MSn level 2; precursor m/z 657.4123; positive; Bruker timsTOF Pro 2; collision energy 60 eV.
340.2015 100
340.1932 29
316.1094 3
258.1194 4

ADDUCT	[2M+Na]+
FORMULA	C18H27N3O2
PRECURSOR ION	C36H54N6NaO4+
